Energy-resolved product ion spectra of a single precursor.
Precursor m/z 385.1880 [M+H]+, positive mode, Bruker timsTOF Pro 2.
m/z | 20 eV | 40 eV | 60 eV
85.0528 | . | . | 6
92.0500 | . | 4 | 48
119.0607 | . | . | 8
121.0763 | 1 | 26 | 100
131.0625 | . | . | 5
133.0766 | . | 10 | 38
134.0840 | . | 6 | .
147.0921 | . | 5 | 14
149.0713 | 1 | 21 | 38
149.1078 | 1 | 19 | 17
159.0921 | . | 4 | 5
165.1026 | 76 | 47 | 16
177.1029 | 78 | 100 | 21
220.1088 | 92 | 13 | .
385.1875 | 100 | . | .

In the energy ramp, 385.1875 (C20H25N4O4+) starts as the base peak and 121.0763 (C7H9N2+) ends as it.
FRAGMENTS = 220.1088 C11H14N3O2+; 177.1029 C10H13N2O+; 165.1026 C9H13N2O+; 149.1078 C9H13N2+; 149.0713 C8H9N2O+; 147.0921 C9H11N2+; 133.0766 C8H9N2+; 121.0763 C7H9N2+
FORMULA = C20H24N4O4
SMILES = O=C(NCc1cccnc1N1CCOCC1)NCC1COc2ccccc2O1
